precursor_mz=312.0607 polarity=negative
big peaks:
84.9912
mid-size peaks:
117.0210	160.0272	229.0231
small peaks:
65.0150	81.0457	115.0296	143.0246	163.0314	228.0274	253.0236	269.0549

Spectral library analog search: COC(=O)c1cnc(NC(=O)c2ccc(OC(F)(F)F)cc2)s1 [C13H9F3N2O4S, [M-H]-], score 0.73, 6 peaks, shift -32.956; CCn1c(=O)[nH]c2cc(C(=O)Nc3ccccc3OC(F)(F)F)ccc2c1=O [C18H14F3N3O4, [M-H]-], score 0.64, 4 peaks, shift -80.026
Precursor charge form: [M-H]-
Possible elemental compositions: C13H10F3N3O3 (+1.8 ppm), C7H11F3N7O2P (+5.1 ppm), C14H17FNO2PS (-7.0 ppm), C9H16ClF4NO4 (-7.7 ppm); 63 CHNOPSFCl formulas within 10 ppm
Determine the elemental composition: C13H10F3N3O3
Q: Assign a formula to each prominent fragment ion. 117.0210 C7H3NO-; 84.9912 CF3O-; 81.0457 C4H5N2-; 65.0150 C3HN2-
SMILES: Cc1cc(NC(=O)c2ccc(OC(F)(F)F)cc2)nc(=O)[nH]1
Instrument: Bruker timsTOF Pro 2
Which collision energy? 60 eV
Collision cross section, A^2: 166.8
